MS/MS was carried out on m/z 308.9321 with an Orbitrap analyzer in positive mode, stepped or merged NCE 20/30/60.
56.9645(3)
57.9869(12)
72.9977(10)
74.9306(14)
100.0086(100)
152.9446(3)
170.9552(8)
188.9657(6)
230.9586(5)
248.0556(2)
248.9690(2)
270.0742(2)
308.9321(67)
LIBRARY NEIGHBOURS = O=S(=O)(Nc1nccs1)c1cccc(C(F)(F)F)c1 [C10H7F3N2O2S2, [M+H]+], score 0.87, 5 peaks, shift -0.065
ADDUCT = [M+H]+
FORMULA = C9H6Cl2N2O2S2
SMILES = O=S(=O)(Nc1nccs1)c1cc(Cl)ccc1Cl
